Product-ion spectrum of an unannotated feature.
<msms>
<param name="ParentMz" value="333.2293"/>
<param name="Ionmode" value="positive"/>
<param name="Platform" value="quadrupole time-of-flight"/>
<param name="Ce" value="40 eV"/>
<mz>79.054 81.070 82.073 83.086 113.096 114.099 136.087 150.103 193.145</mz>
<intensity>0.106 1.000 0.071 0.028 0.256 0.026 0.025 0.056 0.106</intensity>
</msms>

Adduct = [M+H]+
Formula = C18H28N4O2
Groups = amide, methoxy, aniline nitrogen
Smiles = COCC1(C(=O)N2CCCN(c3ccc(C)nn3)CC2)CCCC1
